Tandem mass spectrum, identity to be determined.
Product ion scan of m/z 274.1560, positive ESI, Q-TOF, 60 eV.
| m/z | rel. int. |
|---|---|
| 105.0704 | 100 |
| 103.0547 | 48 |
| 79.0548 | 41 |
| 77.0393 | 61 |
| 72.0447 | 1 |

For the [M+H]+ case the neutral comes to 274.1560 - 1.0073 = 273.1487 Da.
Exam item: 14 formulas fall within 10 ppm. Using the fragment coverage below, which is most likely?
C8H19N9S +1.1 ppm, 100%
C15H19N3O2 +3.6 ppm, 100%
C10H20ClN7 +6.8 ppm, 81%
C8H16FN9O +9.3 ppm, 100%
C10H17F2N7 -9.6 ppm, 100%
No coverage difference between C15H19N3O2 and C8H19N9S was observed; formula = C15H19N3O2 (+3.6 ppm, RDBE 8).
What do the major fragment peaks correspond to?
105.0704 C8H9+, loss of C7H11N3O2
103.0547 C8H7+, loss of C7H13N3O2
79.0548 C6H7+, loss of C9H13N3O2
77.0393 C6H5+, loss of C9H15N3O2; phenyl
Assign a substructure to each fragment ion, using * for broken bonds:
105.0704 *C(C)c1ccccc1
103.0547 *C(C)c1ccccc1
79.0548 *c1ccccc1
77.0393 *c1ccccc1
This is 3-(3,5-dimethyl-1,2-oxazol-4-yl)-1-methyl-1-(1-phenylethyl)urea (C15H19N3O2): Cc1noc(C)c1NC(=O)N(C)C(C)c1ccccc1
